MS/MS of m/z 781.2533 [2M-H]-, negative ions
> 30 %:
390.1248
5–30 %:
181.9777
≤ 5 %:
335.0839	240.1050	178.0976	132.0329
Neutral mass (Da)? 391.1314
Which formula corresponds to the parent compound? C17H21N5O4S
Name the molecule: 3-ethyl-N-[(2R,3S)-2-(1-methyl-1H-pyrazol-4-yl)oxan-3-yl]-[1,2]oxazolo[5,4-b]pyridine-5-sulfonamide
SMILES: C1CCOC(c2cnn(C)c2)C1NS(=O)(=O)c1cnc2onc(CC)c2c1
Instrument: Bruker timsTOF Pro 2
Energy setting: stepped 20/40/60 eV
CCS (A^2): 257.2
